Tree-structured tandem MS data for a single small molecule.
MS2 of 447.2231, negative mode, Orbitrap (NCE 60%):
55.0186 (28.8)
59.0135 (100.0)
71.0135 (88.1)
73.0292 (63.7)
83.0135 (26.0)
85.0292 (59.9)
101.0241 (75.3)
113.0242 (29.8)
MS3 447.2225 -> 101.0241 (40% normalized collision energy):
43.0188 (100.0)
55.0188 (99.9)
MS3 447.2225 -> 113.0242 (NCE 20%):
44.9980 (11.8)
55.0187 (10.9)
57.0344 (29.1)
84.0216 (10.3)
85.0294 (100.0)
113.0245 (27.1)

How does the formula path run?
C21H35O10- -(C17H30O7)-> C4H5O3-
C21H35O10- -(C16H30O7)-> C5H5O3-
Q: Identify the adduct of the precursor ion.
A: [M-H]-
Q: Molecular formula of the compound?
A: C21H36O10
Q: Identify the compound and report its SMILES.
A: OCC1(O)COC(OCC2OC(OCC3CCC4CC3C4(C)C)C(O)C(O)C2O)C1O
